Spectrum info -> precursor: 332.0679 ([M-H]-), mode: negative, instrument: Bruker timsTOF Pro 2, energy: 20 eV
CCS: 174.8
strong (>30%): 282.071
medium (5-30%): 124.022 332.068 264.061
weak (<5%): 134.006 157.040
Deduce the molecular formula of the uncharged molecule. C16H13F2N3OS. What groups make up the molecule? amide, aniline nitrogen, nitrile, thioether, benzene ring. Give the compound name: 2-[(3-cyanophenyl)amino]-N-{2-[(difluoromethyl)sulfanyl]phenyl}acetamide. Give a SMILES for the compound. N#Cc1cccc(NCC(=O)Nc2ccccc2SC(F)F)c1.
